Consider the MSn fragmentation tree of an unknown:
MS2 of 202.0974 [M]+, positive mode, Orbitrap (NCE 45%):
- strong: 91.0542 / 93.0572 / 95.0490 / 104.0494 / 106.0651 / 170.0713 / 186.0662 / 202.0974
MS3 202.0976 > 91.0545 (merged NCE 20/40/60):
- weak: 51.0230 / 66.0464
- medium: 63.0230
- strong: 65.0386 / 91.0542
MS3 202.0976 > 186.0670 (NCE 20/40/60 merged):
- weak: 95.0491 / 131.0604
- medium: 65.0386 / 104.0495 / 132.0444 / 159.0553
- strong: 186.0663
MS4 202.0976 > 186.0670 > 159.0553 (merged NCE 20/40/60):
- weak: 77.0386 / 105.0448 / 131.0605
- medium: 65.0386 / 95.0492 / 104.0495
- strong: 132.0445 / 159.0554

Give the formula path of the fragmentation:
C11H12N3O+ -(CH4)-> C10H8N3O+ -(CHN)-> C9H7N2O+
1. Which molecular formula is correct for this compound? C11H12N3O+
2. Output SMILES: COc1cc(N)cn[n+]1-c1ccccc1
3. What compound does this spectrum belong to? amezinium
